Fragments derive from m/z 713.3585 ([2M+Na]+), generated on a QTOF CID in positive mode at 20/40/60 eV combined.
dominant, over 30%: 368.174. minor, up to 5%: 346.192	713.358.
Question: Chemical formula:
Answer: C22H23N3O
